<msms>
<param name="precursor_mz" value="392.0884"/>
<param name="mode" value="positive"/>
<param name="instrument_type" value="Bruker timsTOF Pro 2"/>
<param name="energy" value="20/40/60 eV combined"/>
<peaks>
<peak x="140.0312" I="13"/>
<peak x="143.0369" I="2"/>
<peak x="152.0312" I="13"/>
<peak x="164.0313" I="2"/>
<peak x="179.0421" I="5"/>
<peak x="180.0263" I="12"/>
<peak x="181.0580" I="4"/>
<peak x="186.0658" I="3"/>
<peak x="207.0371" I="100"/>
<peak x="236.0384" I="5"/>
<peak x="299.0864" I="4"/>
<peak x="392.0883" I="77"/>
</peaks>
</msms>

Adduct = [M+H]+
Candidate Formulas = C11H15F2N9OS2 (+0.6 ppm), C18H15F2N3O3S (+2.3 ppm), C13H23Cl2NO8 (+2.7 ppm); 168 CHNOPSFCl formulas within 10 ppm
Formula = C18H15F2N3O3S
Fragments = 207.0371 C10H5F2N2O+, 186.0658 C10H8N3O+, 181.0580 C9H7F2N2+, 179.0421 C9H5F2N2+
Smiles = CCS(=O)(=O)c1ccc(NC(=O)c2cnn(-c3ccc(F)cc3F)c2)cc1
